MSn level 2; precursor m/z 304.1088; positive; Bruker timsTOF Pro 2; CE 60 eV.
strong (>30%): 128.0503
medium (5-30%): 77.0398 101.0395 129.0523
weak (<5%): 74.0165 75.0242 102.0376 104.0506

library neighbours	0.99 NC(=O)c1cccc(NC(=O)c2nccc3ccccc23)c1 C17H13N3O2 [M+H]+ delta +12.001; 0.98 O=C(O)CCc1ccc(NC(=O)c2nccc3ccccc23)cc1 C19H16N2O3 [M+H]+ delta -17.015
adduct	[M+H]+
formula	C18H13N3O2
groups	amide, lactam, benzene ring, pyridine
smiles	O=C1Cc2cc(NC(=O)c3ccc4ccccc4n3)ccc2N1
